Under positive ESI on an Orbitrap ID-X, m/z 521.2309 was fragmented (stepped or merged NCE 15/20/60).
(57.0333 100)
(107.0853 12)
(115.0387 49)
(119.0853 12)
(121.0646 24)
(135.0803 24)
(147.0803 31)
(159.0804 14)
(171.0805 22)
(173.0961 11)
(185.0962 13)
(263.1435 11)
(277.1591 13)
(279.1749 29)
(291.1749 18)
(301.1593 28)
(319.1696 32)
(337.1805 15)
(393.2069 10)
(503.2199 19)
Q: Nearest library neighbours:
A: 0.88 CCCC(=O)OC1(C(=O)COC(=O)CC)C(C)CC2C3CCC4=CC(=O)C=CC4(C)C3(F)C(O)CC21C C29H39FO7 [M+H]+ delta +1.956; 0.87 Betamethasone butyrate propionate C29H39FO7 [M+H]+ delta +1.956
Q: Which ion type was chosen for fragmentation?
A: [M+H]+
Q: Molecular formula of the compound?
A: C28H37ClO7
Q: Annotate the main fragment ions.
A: 147.0803 C10H11O+, 115.0387 C5H7O3+, 57.0333 C3H5O+
Q: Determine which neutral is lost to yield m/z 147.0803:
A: C18H27ClO6
Q: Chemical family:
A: Pregnane steroids
Q: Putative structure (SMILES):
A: CCC(=O)OCC(=O)C1(OC(=O)CC)C(C)CC2C3CCC4=CC(=O)C=CC4(C)C3(Cl)C(O)CC21C
Q: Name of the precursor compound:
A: Beclomethasone dipropionate
